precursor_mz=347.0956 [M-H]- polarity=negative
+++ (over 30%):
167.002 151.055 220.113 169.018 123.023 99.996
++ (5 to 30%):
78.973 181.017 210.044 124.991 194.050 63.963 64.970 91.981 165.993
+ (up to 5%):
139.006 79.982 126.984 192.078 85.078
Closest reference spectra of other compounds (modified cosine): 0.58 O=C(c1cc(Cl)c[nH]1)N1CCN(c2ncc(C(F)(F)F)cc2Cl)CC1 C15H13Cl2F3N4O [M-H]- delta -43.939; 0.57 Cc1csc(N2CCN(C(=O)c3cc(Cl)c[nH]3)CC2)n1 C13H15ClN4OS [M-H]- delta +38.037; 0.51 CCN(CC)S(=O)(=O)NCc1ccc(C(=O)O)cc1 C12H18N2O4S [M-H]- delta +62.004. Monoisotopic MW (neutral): 348.1023. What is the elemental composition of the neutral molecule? C13H21ClN4O3S. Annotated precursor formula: C13H20ClN4O3S-. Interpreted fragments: 220.113 C8H18N3O2S-; 181.017 C8H6ClN2O-; 169.018 C7H6ClN2O-; 167.002 C7H4ClN2O-; 151.055 C4H11N2O2S-; 123.023 C2H7N2O2S-; 99.996 C4H3ClN-; 78.973 HNO2S-. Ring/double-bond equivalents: 5. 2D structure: S(=O)(=O)(N(CC)CC)N1CCN(C(=O)c2cc(Cl)c[nH]2)CC1. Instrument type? Bruker timsTOF Pro 2. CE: 40 eV. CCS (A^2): 180.7.
